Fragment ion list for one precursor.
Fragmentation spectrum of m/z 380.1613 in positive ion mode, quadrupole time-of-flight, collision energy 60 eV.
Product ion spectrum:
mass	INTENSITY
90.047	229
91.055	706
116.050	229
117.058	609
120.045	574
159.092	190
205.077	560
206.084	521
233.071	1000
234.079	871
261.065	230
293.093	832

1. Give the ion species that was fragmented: [M+H]+
2. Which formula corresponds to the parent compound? C21H21N3O4
3. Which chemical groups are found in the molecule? ester; methoxy; aniline nitrogen; benzene ring; morpholine; pyrimidine
4. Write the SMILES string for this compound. c1c(C(=O)OC)ccc2c(=O)n(-c3ccc(C)cc3)c(N3CCOCC3)nc12
5. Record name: methyl 3-(4-methylphenyl)-2-(morpholin-4-yl)-4-oxo-3,4-dihydroquinazoline-7-carboxylate
